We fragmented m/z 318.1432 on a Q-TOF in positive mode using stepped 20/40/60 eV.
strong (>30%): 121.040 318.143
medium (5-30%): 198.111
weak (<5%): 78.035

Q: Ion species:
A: [M+H]+
Q: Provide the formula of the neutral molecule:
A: C14H18F3N3O2
Q: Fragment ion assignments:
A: 198.111 C8H15F3NO+; 121.040 C6H5N2O+
Q: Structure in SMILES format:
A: CC1(C)CN(C(=O)Nc2cccnc2)CC(C)(C(F)(F)F)O1
Q: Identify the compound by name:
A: 2,2,6-trimethyl-N-(pyridin-3-yl)-6-(trifluoromethyl)morpholine-4-carboxamide
